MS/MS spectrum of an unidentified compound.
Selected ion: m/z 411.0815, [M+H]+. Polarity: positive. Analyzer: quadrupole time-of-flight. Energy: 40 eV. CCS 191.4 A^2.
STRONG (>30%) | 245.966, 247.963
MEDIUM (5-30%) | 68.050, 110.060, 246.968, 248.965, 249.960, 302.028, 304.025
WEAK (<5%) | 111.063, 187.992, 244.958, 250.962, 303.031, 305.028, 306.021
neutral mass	410.0735
precursor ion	C18H21Cl2N4OS+
fragments	302.028 C12H14Cl2N3S+; 245.966 C8H6Cl2N3S+; 110.060 C6H8NO+; 68.050 C4H6N+
formula	C18H20Cl2N4OS
rdbe	10
groups	thioether, benzene ring, aryl chloride
smiles	Cc1noc(C)c1CSc1nnc(-c2ccc(Cl)cc2Cl)n1CC(C)C
name	3-(2,4-dichlorophenyl)-5-{[(3,5-dimethyl-1,2-oxazol-4-yl)methyl]sulfanyl}-4-(2-methylpropyl)-4H-1,2,4-triazole
